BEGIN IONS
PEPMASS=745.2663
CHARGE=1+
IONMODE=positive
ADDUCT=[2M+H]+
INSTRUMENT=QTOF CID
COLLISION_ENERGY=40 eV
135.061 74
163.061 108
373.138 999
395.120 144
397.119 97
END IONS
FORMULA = C20H21FN2O2S
PRECURSOR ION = C40H43F2N4O4S2+
